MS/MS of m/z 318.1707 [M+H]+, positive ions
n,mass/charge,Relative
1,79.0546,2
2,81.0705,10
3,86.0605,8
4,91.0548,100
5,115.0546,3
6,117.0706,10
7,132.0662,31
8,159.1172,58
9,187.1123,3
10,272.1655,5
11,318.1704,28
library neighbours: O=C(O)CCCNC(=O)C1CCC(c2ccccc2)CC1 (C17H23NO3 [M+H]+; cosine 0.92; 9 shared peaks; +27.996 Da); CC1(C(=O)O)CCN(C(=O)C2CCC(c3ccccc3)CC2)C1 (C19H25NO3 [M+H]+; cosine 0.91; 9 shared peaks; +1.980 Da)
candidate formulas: C18H23NO4 (+2.3 ppm), C8H24FN7O3S (-3.5 ppm), C18H24ClN3 (-7.7 ppm); 26 CHNOPSFCl formulas within 10 ppm
formula: C18H23NO4
fragments: 272.1655 C17H22NO2+, 187.1123 C13H15O+, 159.1172 C12H15+, 132.0662 C5H10NO3+, 117.0706 C9H9+, 91.0548 C7H7+, 86.0605 C4H8NO+, 81.0705 C6H9+
diagnostic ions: 91.0548 = benzyl/tropylium
rdbe: 8
smiles: O=C(O)C1CN(C(=O)C2CCC(c3ccccc3)CC2)CCO1
instrument: Bruker timsTOF Pro 2
collision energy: stepped 20/40/60 eV
ccs: 178.7
